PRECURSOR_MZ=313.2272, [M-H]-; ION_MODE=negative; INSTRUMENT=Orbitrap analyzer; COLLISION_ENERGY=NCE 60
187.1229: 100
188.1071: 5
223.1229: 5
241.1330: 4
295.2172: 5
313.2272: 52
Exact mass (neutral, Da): 314.2358. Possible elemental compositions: C15H30F4N2 (-0.1 ppm), C13H27FN8 (+0.7 ppm), C10H28F2N8O (-3.0 ppm), C20H30N2O (-4.3 ppm). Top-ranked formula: C20H30N2O. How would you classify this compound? Organic nitrogen compounds > Organonitrogen compounds > N-arylamides. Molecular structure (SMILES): c1(NC(=O)C(CCC)CCC)c2c(nc3c1CCC3)CCCC2. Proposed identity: N-{1H,2H,3H,5H,6H,7H,8H-CYCLOPENTA[B]QUINOLIN-9-YL}-2-PROPYLPENTANAMIDE.
